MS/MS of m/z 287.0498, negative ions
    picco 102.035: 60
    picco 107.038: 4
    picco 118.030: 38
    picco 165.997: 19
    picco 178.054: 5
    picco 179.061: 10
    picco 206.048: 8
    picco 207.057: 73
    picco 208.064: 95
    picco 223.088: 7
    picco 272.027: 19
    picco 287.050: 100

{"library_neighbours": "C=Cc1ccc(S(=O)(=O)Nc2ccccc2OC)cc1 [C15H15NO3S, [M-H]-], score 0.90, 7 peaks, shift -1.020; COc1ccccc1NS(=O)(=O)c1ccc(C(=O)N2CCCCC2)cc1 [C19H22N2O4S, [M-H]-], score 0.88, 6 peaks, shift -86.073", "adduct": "[M-H]-", "neutral_mass": "288.0569", "formula": "C14H12N2O3S", "fragments": "272.027 C13H8N2O3S-, 165.997 C7H4NO2S-, 107.038 C6H5NO-, 102.035 C7H4N-", "rdbe": "10", "smiles": "c1cc(S(=O)(=O)Nc2ccccc2OC)ccc1C#N", "instrument": "Bruker timsTOF Pro 2", "collision_energy": "stepped 20/40/60 eV", "ccs": "161.9"}
